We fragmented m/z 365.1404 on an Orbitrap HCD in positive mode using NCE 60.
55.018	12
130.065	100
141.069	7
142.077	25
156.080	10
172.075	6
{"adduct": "[M+H-H2O]+", "formula": "C22H23ClN2O2", "precursor_ion": "C22H22ClN2O+", "fragments": "156.080 C11H10N+; 142.077 C11H10+; 141.069 C11H9+; 130.065 C9H8N+; 55.018 C3H3O+", "diagnostic_ions": "130.065 = indolylmethyl (quinolinium)", "rdbe": "12", "groups": "amide, alcohol, benzene ring, indole, piperidine, aryl chloride", "smiles": "N1(C(=O)CCc2c[nH]c3ccccc23)CCC(O)(c2ccc(Cl)cc2)CC1", "name": "1-[4-(4-chlorophenyl)-4-hydroxypiperidin-1-yl]-3-(1H-indol-3-yl)propan-1-one"}
